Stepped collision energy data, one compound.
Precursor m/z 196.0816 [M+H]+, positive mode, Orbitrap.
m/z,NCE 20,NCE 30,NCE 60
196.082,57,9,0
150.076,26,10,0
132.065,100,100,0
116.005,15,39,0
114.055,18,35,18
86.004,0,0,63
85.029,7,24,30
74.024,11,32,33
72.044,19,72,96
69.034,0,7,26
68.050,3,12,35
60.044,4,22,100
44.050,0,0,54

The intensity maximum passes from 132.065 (C5H10NO3+) at low energy to 60.044 (C2H6NO+) at high energy.
Q: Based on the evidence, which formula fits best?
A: C6H13NO6
Q: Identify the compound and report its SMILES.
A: NC(C(=O)O)C(O)C(O)C(O)CO
Q: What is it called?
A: D-Glucosaminic acid
Q: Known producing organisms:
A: Phaseolus vulgaris
